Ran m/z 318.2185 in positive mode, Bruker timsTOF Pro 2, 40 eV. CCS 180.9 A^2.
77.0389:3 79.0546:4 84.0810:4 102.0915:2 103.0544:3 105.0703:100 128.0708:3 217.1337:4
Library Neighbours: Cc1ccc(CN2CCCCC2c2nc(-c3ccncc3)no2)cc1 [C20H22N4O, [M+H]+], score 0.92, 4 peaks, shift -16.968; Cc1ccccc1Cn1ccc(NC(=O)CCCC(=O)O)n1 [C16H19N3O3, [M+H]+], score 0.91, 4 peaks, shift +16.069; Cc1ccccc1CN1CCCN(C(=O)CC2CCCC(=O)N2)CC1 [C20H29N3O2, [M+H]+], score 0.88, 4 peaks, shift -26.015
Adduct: [M+H]+
Neutral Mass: 317.2103
Candidate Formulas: C15H28FN3O3 (-0.8 ppm), C18H27N3O2 (+2.8 ppm), C8H25F2N9O2 (+4.1 ppm), C13H27F4N3O (+6.9 ppm), C23H27N (-9.9 ppm); 13 CHNOPSFCl formulas within 10 ppm
Formula: C18H27N3O2
Fragments: 217.1337 C13H17N2O+, 105.0703 C8H9+, 84.0810 C5H10N+, 79.0546 C6H7+, 77.0389 C6H5+
Diagnostic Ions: 84.0810 = tetrahydropyridinium (piperidine type); 77.0389 = phenyl
Groups: alcohol; tertiary amine; urea; benzene ring; piperidine; pyrrolidine
Smiles: Cc1ccc(CN2CCC(NC(=O)N3CCC(O)CC3)C2)cc1
